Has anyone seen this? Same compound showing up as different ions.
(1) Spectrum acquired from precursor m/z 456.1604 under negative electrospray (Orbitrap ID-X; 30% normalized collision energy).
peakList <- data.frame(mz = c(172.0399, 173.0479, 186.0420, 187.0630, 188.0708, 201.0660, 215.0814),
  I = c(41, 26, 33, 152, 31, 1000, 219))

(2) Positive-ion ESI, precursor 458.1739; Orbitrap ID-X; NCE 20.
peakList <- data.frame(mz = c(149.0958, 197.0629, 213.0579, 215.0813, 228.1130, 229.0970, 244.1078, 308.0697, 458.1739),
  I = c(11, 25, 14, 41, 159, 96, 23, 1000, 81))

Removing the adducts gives 457.1677 from 456.1604 as [M-H]-, 457.1666 from 458.1739 as [M+H]+.
Question: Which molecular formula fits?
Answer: C23H27N3O5S
Question: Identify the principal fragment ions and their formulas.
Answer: from the [M-H]- precursor, 201.0660 C11H9N2O2-
Question: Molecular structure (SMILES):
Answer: COc1ccc(-c2ccc(=O)n(CCNS(=O)(=O)c3cc(C)c(OC)c(C)c3C)n2)cc1
